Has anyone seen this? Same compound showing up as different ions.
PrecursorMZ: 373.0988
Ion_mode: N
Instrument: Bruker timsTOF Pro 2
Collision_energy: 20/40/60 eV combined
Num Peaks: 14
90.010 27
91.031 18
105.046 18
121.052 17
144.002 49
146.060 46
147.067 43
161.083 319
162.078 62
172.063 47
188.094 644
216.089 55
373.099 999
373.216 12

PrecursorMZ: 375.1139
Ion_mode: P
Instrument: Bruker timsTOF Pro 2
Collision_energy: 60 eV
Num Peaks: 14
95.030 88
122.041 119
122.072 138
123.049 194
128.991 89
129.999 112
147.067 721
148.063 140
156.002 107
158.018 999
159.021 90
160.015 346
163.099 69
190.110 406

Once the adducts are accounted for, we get 374.1061 from 373.0988 as [M-H]-, 374.1066 from 375.1139 as [M+H]+.
Q: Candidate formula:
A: C17H16ClFN6O
Q: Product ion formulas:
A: from the [M+H]+ precursor, 158.018 C7H6ClFN+; 156.002 C7H4ClFN+; 129.999 C6H4ClF+; 123.049 C7H6FN+; 122.041 C7H5FN+
Q: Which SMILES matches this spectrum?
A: Cc1nc(NC2CCN(c3ccc(F)c(Cl)c3)C2=O)c2cnn(C)c2n1
